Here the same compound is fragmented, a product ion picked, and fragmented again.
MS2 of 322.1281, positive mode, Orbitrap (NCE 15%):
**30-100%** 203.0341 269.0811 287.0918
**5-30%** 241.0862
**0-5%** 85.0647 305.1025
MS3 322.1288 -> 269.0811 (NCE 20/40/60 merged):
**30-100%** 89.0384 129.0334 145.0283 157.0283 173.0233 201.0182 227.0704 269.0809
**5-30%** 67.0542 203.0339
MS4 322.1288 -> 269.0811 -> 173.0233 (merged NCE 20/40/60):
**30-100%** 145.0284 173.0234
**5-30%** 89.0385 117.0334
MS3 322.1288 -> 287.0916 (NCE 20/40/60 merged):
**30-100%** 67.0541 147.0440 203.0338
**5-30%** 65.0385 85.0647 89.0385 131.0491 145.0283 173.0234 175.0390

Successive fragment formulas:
C16H20NO6+ -(H7NO2)-> C16H13O4+ -(C6H8O)-> C10H5O3+
C16H20NO6+ -(H5NO)-> C16H15O5+
Q: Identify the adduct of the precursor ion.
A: [M+NH4]+
Q: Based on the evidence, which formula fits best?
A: C16H16O6
Q: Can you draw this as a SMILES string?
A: CC(C)(O)C(O)COc1c2occc2cc2ccc(=O)oc12
Q: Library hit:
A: Heraclenol
